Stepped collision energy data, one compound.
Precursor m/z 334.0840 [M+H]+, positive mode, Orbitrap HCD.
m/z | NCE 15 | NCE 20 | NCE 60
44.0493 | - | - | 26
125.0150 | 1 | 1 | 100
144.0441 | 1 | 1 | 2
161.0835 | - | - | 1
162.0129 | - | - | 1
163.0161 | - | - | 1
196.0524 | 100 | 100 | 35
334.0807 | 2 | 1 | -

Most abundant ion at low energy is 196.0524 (C10H11ClNO+); at high energy it is 125.0150 (C7H6Cl+).
Q: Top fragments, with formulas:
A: 196.0524 C10H11ClNO+; 125.0150 C7H6Cl+; 44.0493 C2H6N+
Q: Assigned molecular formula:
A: C17H16ClNO4
Q: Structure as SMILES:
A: O=C(Cc1ccc(Cl)cc1)NCCOc1ccc2c(c1)OCO2
